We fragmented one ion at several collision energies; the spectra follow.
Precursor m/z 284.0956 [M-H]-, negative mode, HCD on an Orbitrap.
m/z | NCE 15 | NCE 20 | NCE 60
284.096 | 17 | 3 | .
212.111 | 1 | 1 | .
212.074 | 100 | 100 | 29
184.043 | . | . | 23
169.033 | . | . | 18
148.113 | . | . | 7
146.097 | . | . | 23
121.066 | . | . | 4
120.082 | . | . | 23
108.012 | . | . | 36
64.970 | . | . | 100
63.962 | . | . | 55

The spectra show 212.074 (C10H14NO2S-) as the strongest signal at low energy, with 64.970 (HO2S-) taking its place at high energy.
Fragments	212.074 C10H14NO2S-, 184.043 C8H10NO2S-, 169.033 C8H9O2S-, 108.012 C2H6NO2S-, 64.970 HO2S-, 63.962 O2S-
Formula	C13H19NO4S
Smiles	CCN(CCC(=O)O)S(=O)(=O)c1ccc(C)c(C)c1
